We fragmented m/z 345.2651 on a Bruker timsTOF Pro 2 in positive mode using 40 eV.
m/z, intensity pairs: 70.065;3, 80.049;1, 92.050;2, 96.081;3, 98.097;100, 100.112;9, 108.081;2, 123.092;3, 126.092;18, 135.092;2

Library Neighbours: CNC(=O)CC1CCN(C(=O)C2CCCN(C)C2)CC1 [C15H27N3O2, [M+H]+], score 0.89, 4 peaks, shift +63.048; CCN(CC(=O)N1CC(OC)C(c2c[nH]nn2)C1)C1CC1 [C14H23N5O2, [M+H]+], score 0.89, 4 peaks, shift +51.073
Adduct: [M+H]+
Neutral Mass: 344.2576
Candidate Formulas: C20H32N4O (+0.6 ppm), C17H33FN4O2 (-2.7 ppm), C15H32F4N4 (+4.4 ppm), C17H36N4OS (-9.2 ppm); 11 CHNOPSFCl formulas within 10 ppm
Formula: C20H32N4O
Fragments: 126.092 C7H12NO+, 100.112 C6H14N+, 98.097 C6H12N+
Smiles: C1CCN(C(=O)CN(CC)C2CC2)CCC1N(C)Cc1ccccn1
Name: 2-[cyclopropyl(ethyl)amino]-1-(4-{methyl[(pyridin-2-yl)methyl]amino}azepan-1-yl)ethan-1-one
